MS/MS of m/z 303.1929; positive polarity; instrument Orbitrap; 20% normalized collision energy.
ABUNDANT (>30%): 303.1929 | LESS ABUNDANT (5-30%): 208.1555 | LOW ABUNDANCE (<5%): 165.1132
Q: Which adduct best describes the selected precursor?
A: [M+H]+
Q: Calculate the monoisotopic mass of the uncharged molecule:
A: 302.1855
Q: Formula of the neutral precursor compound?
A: C15H22N6O
Q: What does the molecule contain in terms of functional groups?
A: tertiary amine, piperazine, pyrimidine
Q: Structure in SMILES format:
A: CCNc1nccc(N2CCN(Cc3cnoc3C)CC2)n1
